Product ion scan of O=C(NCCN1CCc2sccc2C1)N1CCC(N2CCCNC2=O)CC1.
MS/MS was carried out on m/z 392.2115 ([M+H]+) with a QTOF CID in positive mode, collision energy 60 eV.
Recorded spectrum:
84.081=116, 99.056=999, 101.071=167, 139.087=358, 153.103=80, 167.118=235, 184.145=83, 253.167=68
